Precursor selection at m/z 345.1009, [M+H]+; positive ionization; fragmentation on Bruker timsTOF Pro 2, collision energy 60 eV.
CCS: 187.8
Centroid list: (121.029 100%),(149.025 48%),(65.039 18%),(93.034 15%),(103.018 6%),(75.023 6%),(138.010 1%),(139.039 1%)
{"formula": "C18H17ClN2O3", "smiles": "O=C(O)c1cccc(C(=O)N2CCN(c3cccc(Cl)c3)CC2)c1"}
